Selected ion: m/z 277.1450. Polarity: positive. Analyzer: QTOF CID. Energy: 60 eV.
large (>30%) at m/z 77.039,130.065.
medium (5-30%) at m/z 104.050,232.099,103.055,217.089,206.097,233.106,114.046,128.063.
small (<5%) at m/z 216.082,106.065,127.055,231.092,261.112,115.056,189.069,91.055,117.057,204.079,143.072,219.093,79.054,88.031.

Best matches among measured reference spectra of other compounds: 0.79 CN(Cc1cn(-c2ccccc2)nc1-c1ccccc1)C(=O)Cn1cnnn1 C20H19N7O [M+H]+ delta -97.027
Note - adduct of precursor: [M+H-H2O]+
Candidate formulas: C17H18N4O (+0.8 ppm), C14H27FOS2 (-1.5 ppm), C14H19FN4O2 (-3.1 ppm), C11H23ClN4O3 (+8.2 ppm); 21 CHNOPSFCl formulas within 10 ppm
Deduce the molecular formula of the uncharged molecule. C17H18N4O
Structure, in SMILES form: n1nn(-c2ccccc2)cc1C(C)Nc1cccc(CO)c1
